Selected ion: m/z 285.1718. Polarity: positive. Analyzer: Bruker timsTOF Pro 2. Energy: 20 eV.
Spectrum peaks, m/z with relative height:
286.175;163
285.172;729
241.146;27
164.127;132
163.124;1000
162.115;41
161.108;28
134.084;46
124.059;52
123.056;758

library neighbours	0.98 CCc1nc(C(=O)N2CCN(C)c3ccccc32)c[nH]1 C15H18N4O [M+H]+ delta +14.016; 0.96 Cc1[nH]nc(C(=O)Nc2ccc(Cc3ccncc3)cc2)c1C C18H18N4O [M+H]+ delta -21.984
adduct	[M+H]+
neutral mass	284.1637
formula	C16H20N4O
fragments	163.124 C10H15N2+; 162.115 C10H14N2+; 134.084 C8H10N2+; 123.056 C6H7N2O+
smiles	CCc1nc(C(=O)N2CCN(CC)c3ccccc32)c[nH]1
